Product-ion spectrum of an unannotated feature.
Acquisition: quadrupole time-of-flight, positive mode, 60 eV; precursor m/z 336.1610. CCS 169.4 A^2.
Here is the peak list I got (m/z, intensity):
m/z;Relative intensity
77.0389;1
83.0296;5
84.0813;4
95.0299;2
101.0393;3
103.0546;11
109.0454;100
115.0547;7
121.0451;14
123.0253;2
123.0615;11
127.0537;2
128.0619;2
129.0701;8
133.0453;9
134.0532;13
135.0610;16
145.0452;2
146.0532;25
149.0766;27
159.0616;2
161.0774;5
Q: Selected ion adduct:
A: [M+H]+
Q: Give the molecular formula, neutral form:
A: C18H22FNO4
Q: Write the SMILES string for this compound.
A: CC1(C(=O)O)CCN(C(=O)C2(c3cccc(F)c3)CCOCC2)C1
